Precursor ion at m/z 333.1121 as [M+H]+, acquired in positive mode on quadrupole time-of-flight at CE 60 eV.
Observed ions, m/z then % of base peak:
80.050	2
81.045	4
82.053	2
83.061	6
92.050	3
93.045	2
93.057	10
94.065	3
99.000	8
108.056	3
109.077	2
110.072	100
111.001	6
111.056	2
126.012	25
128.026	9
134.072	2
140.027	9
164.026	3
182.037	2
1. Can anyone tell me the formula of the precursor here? C16H18ClN4O2+
2. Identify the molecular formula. C16H17ClN4O2
3. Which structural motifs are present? amide, lactam, benzene ring, pyrazole, aryl chloride
4. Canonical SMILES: Cn1cc(N2CC(C(=O)Nc3ccc(Cl)cc3)CCC2=O)cn1
5. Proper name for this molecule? N-(4-chlorophenyl)-1-(1-methyl-1H-pyrazol-4-yl)-6-oxopiperidine-3-carboxamide
